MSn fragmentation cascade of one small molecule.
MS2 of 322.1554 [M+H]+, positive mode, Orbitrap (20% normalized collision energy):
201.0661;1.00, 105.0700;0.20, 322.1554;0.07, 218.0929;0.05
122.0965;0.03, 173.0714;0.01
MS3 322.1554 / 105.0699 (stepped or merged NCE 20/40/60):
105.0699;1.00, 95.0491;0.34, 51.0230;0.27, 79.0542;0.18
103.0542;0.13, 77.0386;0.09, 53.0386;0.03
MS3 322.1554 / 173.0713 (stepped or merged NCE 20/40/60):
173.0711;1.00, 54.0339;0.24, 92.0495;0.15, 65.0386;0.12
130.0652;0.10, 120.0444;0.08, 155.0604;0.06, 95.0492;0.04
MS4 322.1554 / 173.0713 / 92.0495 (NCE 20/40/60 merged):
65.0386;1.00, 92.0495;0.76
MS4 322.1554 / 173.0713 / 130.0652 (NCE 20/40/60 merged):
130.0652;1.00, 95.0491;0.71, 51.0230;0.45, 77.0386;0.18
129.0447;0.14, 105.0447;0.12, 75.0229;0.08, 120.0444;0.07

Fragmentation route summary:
C19H20N3O2+, minus C11H11N3O2 gives C8H9+
C19H20N3O2+, minus C9H11NO gives C10H9N2O+, minus CHNO gives C9H8N+
1. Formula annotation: C19H19N3O2
2. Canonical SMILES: CC(NC(=O)CCc1nc2ccccc2c(=O)[nH]1)c1ccccc1
